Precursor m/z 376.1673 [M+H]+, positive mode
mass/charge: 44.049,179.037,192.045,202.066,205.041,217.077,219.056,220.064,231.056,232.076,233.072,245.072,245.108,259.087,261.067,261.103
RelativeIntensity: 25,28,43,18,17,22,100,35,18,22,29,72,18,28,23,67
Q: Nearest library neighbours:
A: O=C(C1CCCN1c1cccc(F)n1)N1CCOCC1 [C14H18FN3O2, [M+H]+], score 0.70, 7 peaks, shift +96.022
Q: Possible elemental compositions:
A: C19H22FN3O4 (+1.6 ppm), C16H27Cl2N5O (+2.0 ppm), C15H21N9OS (+2.8 ppm), C11H26FN5O6S (+3.3 ppm), C15H26F4NO3P (+3.7 ppm); 39 CHNOPSFCl formulas within 5 ppm
Q: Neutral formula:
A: C19H22FN3O4
Q: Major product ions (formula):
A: 261.103 C14H14FN2O2+, 259.087 C14H12FN2O2+, 245.072 C13H10FN2O2+, 233.072 C12H10FN2O2+, 220.064 C11H9FN2O2+, 219.056 C11H8FN2O2+, 192.045 C10H7FNO2+, 44.049 C2H6N+
Q: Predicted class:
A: Quinoline carboxylic acids
Q: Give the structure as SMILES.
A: COc1c(N2CCNC(C)C2)c(F)cc2c(=O)c(C(=O)O)cn(C3CC3)c12
Q: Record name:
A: Gatifloxacin
Q: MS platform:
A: Orbitrap ID-X
Q: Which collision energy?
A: 60% (normalized)
